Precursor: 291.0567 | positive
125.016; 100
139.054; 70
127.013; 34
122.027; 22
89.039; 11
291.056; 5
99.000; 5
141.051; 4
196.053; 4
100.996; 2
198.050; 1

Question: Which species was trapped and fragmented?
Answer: [M+H]+
Question: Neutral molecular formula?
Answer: C11H15ClN2O3S
Question: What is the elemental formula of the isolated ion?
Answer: C11H16ClN2O3S+
Question: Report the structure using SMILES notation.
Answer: CS(=O)(=O)NCCNC(=O)Cc1ccccc1Cl
Question: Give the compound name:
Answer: 2-(2-chlorophenyl)-N-(2-methanesulfonamidoethyl)acetamide
Question: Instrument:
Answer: Bruker timsTOF Pro 2
Question: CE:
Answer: 20/40/60 eV combined
Question: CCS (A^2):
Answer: 158.8
